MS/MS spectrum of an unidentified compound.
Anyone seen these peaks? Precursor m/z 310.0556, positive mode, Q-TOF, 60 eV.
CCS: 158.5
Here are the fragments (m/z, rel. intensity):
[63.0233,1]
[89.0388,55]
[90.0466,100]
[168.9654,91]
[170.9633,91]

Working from [M+H]+: M = 310.0556 - 1.0073 = 309.0483 Da.
The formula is C13H16BrN3O (+2.1 ppm, RDBE 7).
Identify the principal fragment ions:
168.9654 C7H6Br+, loss of C6H11N3O
90.0466 C7H6+, loss of C6H11BrN3O
89.0388 C7H5+, loss of C6H12BrN3O
In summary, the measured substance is CCc1nc(CN(C)Cc2ccccc2Br)no1, of composition C13H16BrN3O.
